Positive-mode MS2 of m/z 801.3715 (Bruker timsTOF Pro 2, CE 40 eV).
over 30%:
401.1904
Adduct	[2M+H]+
Formula	C22H28N2O3S
